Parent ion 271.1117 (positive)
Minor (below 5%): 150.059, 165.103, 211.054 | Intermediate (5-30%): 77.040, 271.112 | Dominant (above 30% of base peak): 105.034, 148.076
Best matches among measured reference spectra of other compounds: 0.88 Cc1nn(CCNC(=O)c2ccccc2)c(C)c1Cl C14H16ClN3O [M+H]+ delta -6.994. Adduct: [M+H]+. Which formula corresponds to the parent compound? C12H18N2O3S. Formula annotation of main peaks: 165.103 C9H13N2O+; 148.076 C9H10NO+; 105.034 C7H5O+; 77.040 C6H5+. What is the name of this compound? N-[2-(propane-2-sulfonamido)ethyl]benzamide. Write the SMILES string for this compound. CC(C)S(=O)(=O)NCCNC(=O)c1ccccc1. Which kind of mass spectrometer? Bruker timsTOF Pro 2. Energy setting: 20 eV. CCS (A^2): 159.6.
